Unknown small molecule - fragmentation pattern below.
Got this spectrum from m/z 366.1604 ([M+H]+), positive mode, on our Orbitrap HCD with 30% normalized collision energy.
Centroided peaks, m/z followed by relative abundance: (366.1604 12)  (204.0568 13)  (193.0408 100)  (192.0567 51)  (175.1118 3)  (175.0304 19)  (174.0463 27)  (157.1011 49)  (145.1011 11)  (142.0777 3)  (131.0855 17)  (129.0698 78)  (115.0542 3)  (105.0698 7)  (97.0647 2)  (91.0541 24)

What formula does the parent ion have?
C21H21FN3O2+
Lost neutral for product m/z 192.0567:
C12H14O
What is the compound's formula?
C21H20FN3O2
Assigned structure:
O=C(NCC1(c2ccccc2)CCOCC1)c1cc(F)cc2nccnc12
